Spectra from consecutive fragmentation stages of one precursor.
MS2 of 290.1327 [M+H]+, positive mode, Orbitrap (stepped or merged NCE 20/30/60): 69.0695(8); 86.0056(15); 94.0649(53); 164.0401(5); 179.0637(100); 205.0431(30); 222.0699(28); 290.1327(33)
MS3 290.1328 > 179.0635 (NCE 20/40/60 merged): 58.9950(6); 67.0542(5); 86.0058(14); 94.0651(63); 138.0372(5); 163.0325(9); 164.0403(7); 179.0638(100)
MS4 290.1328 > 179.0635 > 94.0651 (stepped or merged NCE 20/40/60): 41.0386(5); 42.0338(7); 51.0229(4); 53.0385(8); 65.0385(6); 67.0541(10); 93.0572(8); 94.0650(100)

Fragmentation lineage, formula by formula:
C15H20N3OS+ -(C6H9NO)-> C9H11N2S+ -(C3H3NS)-> C6H8N+
Write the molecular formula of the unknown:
C15H19N3OS
Assigned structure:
Cc1cc(C(=O)NC2(C)CCC2)c(C)n1-c1nccs1
